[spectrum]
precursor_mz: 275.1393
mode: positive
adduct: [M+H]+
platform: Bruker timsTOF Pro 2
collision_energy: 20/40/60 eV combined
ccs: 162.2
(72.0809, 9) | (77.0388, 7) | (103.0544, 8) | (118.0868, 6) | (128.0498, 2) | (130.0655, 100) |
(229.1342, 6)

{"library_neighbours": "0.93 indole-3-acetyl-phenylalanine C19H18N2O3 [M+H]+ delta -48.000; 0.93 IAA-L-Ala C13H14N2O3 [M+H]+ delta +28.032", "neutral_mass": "274.1317", "candidate_formulas": "C7H20ClFN6O2 (0.0 ppm), C15H18N2O3 (+1.0 ppm), C8H18N8OS (-1.5 ppm), C12H22ClF3O (+3.3 ppm), C15H18F4 (-8.9 ppm); 19 CHNOPSFCl formulas within 10 ppm", "formula": "C15H18N2O3", "class": "Carboxylic acids and derivatives", "smiles": "CC(C)C(NC(=O)Cc1c[nH]c2ccccc12)C(=O)O", "name": "2-[2-(1H-indol-3-yl)acetamido]-3-methylbutanoic acid", "reported_from": "Solanum lycopersicum"}
